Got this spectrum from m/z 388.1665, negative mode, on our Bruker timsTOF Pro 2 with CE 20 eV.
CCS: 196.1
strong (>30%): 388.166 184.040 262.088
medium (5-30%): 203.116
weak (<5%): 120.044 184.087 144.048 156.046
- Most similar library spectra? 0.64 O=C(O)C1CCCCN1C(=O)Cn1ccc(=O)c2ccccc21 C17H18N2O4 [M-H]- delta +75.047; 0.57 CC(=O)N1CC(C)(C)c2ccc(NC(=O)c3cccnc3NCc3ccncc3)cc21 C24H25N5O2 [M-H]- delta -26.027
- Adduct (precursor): [M-H]-
- Monoisotopic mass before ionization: 389.1739
- Molecular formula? C23H23N3O3
- rdbe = 14
- Predicted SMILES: O=C(Cn1ccc(=O)c2ccccc21)N1CCCN(C(=O)c2ccccc2)CC1
